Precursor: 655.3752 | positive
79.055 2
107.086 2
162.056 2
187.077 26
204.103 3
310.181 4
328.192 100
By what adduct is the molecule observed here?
[2M+H]+
Neutral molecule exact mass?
327.1834
Predicted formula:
C20H25NO3
Assigned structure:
OC1CCN(C(=O)c2coc3ccc(C(C)C)cc23)C12CCCC2
MS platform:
Bruker timsTOF Pro 2
CE:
20/40/60 eV combined
CCS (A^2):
251.3
